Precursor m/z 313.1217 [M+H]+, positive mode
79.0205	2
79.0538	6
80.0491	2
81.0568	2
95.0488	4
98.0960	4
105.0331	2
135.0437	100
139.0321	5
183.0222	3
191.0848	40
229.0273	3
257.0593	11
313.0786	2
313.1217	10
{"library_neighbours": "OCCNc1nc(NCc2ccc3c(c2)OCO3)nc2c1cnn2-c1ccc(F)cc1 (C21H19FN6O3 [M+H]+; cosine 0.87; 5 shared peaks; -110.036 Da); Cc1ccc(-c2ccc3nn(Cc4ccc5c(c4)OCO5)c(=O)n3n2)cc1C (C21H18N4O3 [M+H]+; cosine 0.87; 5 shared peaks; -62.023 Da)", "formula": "C14H20N2O4S", "precursor_ion": "C14H21N2O4S+", "diagnostic_ions": "135.0437 = methylenedioxybenzyl or methoxybenzoyl", "smiles": "O=S(=O)(NCc1ccc2c(c1)OCO2)N1CCCCCC1", "instrument": "Orbitrap ID-X", "collision_energy": "NCE 15/20/60 merged"}
